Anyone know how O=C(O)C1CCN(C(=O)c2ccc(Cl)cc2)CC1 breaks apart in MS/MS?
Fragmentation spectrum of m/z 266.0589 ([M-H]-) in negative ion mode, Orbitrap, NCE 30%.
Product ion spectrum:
strong [above 30% of base peak]: [222.0682 [C12H13ClNO-], 266.0580 [C13H13ClNO3-]]
medium [5-30%]: [111.0002 [C6H4Cl-], 154.0058 [C7H5ClNO-]]
weak [below 5%]: [41.9981 [CNO-], 220.0535 [C12H11ClNO-], 186.0914 [C12H12NO-], 110.0604 [C6H8NO-], 153.0106 [C8H6ClO-], 92.0503 [C6H6N-]]
